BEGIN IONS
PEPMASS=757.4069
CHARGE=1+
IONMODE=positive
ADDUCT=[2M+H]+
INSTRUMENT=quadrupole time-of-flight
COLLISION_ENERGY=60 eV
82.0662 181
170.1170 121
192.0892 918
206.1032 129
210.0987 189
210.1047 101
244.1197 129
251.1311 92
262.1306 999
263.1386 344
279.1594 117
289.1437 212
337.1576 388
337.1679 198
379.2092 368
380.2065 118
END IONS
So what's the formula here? C17H26N6O4. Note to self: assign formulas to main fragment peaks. 379.2092 C17H27N6O4+, 262.1306 C12H16N5O2+, 244.1197 C12H14N5O+, 210.0987 C8H12N5O2+, 206.1032 C9H12N5O+, 192.0892 C8H10N5O+, 170.1170 C9H16NO2+, 82.0662 C5H8N+. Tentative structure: CC(C)OCC(=O)NCC1(C)CN(c2nc3c(cnn3C)c(=O)[nH]2)CCO1.
